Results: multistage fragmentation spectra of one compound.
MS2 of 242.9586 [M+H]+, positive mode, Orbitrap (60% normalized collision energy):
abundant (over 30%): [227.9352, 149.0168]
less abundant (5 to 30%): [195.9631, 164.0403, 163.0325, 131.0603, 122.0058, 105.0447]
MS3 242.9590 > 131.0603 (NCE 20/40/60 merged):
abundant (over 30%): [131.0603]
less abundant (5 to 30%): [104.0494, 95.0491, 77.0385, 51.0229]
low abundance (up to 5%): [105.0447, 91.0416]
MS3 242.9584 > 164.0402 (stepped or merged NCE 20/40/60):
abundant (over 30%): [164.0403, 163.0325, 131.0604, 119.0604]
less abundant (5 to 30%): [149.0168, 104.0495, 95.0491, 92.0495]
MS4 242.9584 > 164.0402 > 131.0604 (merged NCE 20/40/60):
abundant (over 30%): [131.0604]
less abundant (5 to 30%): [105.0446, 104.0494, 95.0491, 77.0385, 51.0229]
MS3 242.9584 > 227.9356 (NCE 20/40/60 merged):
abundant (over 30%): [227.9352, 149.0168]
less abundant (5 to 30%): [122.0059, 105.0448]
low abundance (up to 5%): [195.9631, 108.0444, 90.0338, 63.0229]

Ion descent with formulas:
C8H8BrN2S+ -(Br)-> C8H8N2S+ -(HS)-> C8H7N2+
C8H8BrN2S+ -(CH3)-> C7H5BrN2S+
FORMULA	C8H7BrN2S
SMILES	CSc1nc2ccc(Br)cc2[nH]1
NAME	6-bromo-2-methylsulfanyl-1H-benzimidazole
